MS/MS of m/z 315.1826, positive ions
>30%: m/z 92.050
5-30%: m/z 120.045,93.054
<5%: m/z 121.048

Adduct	[M+H]+
Formula	C17H22N4O2
Fragments	120.045 C7H6NO+, 92.050 C6H6N+
Name	N-[(1S,3R)-3-[(5-ethyl-1,3,4-oxadiazol-2-yl)methyl]cyclopentyl]-4-methylpyridine-3-carboxamide
Smiles	CCc1nnc(CC2CCC(NC(=O)c3cnccc3C)C2)o1
Instrument	Bruker timsTOF Pro 2
Collision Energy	60 eV
Ccs	176.4
